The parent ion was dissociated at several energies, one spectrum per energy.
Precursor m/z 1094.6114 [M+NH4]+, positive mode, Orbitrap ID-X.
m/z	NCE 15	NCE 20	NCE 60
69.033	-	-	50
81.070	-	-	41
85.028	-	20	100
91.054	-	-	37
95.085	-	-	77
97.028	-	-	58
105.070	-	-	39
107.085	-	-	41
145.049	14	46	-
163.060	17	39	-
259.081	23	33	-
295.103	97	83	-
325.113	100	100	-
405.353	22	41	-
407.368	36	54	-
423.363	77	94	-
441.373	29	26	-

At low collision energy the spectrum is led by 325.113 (C12H21O10+); at high energy, 85.028 (C4H5O2+) takes over.
FORMULA: C53H88O22
CLASS: Prenol lipids / Terpene glycosides
NP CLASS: Terpenoids; Triterpenoids
SMILES: CC1(C)CCC2(COC3OC(CO)C(O)C(O)C3O)C(O)CC3(C)C(=CCC4C5(C)CCC(OC6OC(COC7OC(COC8OCC(O)C(O)C8O)C(O)C(O)C7O)C(O)C(O)C6O)C(C)(C)C5CCC43C)C2C1
